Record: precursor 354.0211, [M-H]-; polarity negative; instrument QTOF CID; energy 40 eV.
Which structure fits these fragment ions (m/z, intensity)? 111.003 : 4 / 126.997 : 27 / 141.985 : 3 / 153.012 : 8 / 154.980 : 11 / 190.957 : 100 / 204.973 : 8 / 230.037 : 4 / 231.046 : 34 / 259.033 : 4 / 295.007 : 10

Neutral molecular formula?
C15H14ClNO5S
Identify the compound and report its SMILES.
COc1cc(S(=O)(=O)Nc2ccc(CC(=O)O)cc2)ccc1Cl
Substance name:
2-[4-(4-chloro-3-methoxybenzenesulfonamido)phenyl]acetic acid
